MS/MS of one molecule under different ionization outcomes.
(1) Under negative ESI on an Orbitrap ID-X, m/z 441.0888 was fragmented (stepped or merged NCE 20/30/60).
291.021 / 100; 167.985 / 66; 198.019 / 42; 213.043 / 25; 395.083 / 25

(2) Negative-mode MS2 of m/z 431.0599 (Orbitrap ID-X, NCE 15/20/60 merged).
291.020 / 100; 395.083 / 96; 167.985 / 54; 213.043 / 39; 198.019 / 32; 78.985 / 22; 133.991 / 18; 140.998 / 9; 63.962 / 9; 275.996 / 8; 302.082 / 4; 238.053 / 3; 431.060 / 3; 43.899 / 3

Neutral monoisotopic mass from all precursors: 396.0906 from 441.0888 as [M+HCOO]-; 396.0905 from 431.0599 as [M+Cl]-.
1. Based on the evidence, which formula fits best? C18H21ClN2O4S
2. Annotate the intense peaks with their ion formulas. from the [M+Cl]- precursor, 395.083 C18H20ClN2O4S-, 213.043 C9H10ClN2O2-, 167.985 C7H3ClNO2-, 133.991 C3H4NO3S-, 78.985 CH3O2S-
3. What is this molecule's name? N-(3-chloro-4-methoxyphenyl)-2-[(methylsulfonyl)(2-phenylethyl)amino]acetamide
4. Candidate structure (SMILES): COc1ccc(NC(=O)CN(CCc2ccccc2)S(C)(=O)=O)cc1Cl
